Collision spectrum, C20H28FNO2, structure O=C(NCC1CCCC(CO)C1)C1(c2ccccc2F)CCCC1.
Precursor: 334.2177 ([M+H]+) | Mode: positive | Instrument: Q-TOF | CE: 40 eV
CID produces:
67.0548:62 109.0451:999 109.1013:32 163.0922:888 208.1136:25
Collision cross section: 179.4
